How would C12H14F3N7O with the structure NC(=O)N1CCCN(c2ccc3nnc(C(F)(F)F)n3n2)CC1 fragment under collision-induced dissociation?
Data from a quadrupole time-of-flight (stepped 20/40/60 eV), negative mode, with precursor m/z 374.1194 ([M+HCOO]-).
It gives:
187.023 (47) [C6H2F3N4-] 202.034 (5) [C6H3F3N5-] 218.091 (31) 219.093 (22) 228.049 (2) [C8H5F3N5-] 228.054 (3) 285.108 (100) [C11H12F3N6-] 326.121 (8) 327.126 (19) 328.116 (15) [C12H13F3N7O-] 374.118 (11)
Ion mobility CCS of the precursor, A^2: 176.6
